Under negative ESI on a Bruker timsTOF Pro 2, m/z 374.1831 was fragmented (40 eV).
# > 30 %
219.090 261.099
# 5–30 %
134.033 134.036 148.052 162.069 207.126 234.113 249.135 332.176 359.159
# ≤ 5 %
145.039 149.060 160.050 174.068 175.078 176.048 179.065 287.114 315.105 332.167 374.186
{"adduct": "[M-H]-", "formula": "C18H25N5O4", "name": "N-[2-(4-acetylpiperazin-1-yl)-6-methoxypyridin-3-yl]-2-oxopiperidine-4-carboxamide", "smiles": "C1C(=O)NCCC1C(=O)Nc1ccc(OC)nc1N1CCN(C(C)=O)CC1"}
